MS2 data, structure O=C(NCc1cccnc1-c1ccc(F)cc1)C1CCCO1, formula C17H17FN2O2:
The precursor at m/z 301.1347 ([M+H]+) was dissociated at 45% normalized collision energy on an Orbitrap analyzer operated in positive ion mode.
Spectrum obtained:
ABUNDANT (over 30%): 186.0712
LESS ABUNDANT (5 to 30%): 71.0489, 203.0978, 301.1346
LOW ABUNDANCE (up to 5%): 185.0634, 188.0868
